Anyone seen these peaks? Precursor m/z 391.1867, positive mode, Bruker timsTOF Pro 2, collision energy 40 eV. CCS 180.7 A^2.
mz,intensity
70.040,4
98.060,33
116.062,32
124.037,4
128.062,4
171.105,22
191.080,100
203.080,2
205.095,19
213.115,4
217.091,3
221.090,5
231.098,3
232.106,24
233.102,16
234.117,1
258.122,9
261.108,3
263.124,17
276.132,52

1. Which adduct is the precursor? [M+H]+
2. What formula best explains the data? C16H22F4N6O
3. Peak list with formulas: 276.132 C12H17F3N3O+; 258.122 C12H15F3N3+; 221.090 C9H12F3N2O+; 213.115 C9H14FN4O+; 116.062 C4H7FN3+; 98.060 C5H8NO+; 70.040 C2H4N3+
4. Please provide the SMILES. Cc1nn(CC(F)(F)F)c(C)c1C1COCCN1Cc1ncnn1CCF
